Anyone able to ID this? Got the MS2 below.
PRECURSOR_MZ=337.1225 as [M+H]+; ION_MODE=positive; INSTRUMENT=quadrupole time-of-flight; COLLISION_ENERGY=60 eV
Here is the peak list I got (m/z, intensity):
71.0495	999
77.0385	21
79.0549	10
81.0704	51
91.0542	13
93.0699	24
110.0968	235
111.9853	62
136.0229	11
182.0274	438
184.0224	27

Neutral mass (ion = [M+H]+): 337.1225 - 1.0073 = 336.1152 Da.
Accurate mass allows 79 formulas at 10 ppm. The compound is C16H20N2O4S (+2.5 ppm, 8 rings plus double bonds).
Diagnostic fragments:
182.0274 C8H8NO2S+, loss of C8H13NO2
111.9853 C4H2NOS+, loss of C12H19NO3
110.0968 C7H12N+, loss of C9H9NO4S
81.0704 C6H9+, loss of C10H12N2O4S
71.0495 C4H7O+, loss of C12H14N2O3S
Note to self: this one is c1(C(=O)N2CC3CCCC3C2C(=O)O)csc(C2CCCO2)n1, C16H20N2O4S.
